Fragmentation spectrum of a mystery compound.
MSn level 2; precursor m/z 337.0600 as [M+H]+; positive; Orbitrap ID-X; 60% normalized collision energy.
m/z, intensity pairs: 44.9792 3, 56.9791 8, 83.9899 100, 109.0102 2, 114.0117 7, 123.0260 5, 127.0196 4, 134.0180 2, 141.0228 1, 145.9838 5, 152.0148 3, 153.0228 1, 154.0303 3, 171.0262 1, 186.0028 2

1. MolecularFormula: C14H16N4S3
2. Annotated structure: CC(C)SCc1nnc2sc(CSc3ccccc3)nn12
